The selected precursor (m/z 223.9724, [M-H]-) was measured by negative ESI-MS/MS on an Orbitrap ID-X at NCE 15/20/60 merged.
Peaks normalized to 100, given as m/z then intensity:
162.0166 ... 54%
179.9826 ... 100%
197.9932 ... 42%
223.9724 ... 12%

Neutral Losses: CO2 (carbon dioxide) to 179.9826
Formula: C7H3ClF3NO2
Groups: carboxylic acid, pyridine, trifluoromethyl, aryl chloride
Smiles: O=C(O)c1ncc(C(F)(F)F)cc1Cl
